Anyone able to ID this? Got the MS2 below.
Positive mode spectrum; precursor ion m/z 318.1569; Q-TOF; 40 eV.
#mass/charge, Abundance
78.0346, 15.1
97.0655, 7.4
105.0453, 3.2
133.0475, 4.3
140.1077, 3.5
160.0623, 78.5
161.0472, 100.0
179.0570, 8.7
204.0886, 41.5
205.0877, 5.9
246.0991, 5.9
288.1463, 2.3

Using [M+H]+, the arithmetic 318.1569 - 1.0073 gives 317.1496 Da for M.
Candidates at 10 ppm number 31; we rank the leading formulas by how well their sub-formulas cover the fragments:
C15H19N5O3 +2.6 ppm, 100%
C13H24N3O4P -2.6 ppm, 98%
C14H24ClN3O3 -3.1 ppm, 97%
C11H23F3N3O2P +5.1 ppm, 91%
C15H19N5O3 (+2.6 ppm, RDBE 9) gives the best fit to the product ions.
Working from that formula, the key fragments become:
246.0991 C11H12N5O2+, loss of C4H8O
204.0886 C9H10N5O+, loss of C6H10O2
161.0472 C7H5N4O+, loss of C8H15NO2
160.0623 C7H6N5+, loss of C8H14O3
140.1077 C8H14NO+, loss of C7H6N4O2
97.0655 C6H9O+, loss of C9H11N5O2
78.0346 C5H4N+, loss of C10H16N4O3
Putative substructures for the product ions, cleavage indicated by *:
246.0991 *C1COCCN1C(=O)c1ccnc2c1nnn2C
204.0886 *CCN(*)C(=O)c1ccnc2c1nnn2C
161.0472 *C(=O)c1ccnc2c1nnn2C
97.0655 *CC(*)C1CCCO1
Formula C15H19N5O3 - structure Cn1nnc2c(C(=O)N3CCOCC3C3CCCO3)ccnc21.
